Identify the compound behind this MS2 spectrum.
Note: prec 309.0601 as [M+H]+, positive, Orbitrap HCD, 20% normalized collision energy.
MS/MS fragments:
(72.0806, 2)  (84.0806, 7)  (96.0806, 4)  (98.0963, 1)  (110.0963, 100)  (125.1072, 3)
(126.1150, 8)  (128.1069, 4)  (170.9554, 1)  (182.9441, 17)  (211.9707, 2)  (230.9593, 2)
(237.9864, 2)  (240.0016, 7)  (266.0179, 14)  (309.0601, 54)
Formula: C14H17BrN2O
Smiles: O=C(c1ccccc1Br)N1CC(N2CCCC2)C1
